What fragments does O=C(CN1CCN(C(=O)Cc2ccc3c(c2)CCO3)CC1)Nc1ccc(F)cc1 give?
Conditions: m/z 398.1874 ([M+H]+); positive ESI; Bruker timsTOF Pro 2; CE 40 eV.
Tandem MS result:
m/z          Intensity
=========================
70.066       4
84.069       2
99.092       99
133.065      100
204.101      4
230.118      3
238.135      32
259.144      11
Ion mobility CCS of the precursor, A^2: 193.2
